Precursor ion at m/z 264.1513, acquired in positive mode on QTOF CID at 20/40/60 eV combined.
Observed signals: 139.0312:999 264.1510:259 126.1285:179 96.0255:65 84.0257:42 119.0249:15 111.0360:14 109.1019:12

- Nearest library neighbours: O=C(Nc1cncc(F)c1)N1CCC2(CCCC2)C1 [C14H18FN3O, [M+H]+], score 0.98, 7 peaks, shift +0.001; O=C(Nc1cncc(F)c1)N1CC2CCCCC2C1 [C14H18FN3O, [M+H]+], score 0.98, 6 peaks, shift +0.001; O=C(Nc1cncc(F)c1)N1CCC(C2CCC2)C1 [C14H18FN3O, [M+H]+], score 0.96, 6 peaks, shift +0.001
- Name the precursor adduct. [M+H]+
- Formulas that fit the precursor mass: C14H18FN3O (+2.4 ppm), C13H23ClFNO (-4.5 ppm), C14H21N3S (-6.1 ppm), C9H18F5N3 (+7.4 ppm), C9H21N5O2S (+9.2 ppm); 10 CHNOPSFCl formulas within 10 ppm
- What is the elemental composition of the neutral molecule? C14H18FN3O
- SMILES: O=C(Nc1cncc(F)c1)N1CC2(CCCCC2)C1
